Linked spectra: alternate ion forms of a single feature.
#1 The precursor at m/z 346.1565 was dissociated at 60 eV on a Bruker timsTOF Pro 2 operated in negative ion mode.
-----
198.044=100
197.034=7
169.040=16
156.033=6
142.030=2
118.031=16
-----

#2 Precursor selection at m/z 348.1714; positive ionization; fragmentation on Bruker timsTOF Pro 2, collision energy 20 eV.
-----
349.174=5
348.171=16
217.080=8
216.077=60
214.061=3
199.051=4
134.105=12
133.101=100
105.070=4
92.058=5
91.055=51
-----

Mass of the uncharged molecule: 347.1638 from 346.1565 as [M-H]-, 347.1641 from 348.1714 as [M+H]+.
Best-fit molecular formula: C21H21N3O2
Annotated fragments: from the [M+H]+ precursor, 216.077 C11H10N3O2+; 199.051 C11H7N2O2+; 133.101 C10H13+; 105.070 C8H9+; 91.055 C7H7+
Give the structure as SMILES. C(C)(C)C(NCc1nc2c(oc3ccccc32)c(=O)[nH]1)c1ccccc1
